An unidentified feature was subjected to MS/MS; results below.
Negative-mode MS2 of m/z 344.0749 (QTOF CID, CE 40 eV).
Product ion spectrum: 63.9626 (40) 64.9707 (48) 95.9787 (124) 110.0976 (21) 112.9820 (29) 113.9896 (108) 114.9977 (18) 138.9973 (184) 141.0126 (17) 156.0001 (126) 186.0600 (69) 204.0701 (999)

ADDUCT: [M-H]-
FRAGMENTS: 204.0701 C8H14NO3S-; 186.0600 C8H12NO2S-; 138.9973 C5H3N2OS-; 95.9787 C3N2S-; 64.9707 HO2S-
FORMULA: C13H19N3O4S2
GROUPS: amide; sulfonamide; thiazole
SMILES: C1(NS(=O)(=O)c2cnc(NC(C)=O)s2)C2CCOC2C1(C)C
NAME: N-[5-({7,7-dimethyl-2-oxabicyclo[3.2.0]heptan-6-yl}sulfamoyl)-1,3-thiazol-2-yl]acetamide
